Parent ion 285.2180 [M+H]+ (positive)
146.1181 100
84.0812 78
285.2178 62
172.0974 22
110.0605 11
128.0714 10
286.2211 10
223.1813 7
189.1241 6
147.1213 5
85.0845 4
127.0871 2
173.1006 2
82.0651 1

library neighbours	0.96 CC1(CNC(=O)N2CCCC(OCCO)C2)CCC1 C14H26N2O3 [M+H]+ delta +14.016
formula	C15H28N2O3
smiles	O=C(NC1CCCCCC1)N1CCC(OCCO)CC1
instrument	Bruker timsTOF Pro 2
collision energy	20/40/60 eV combined
ccs	168.6
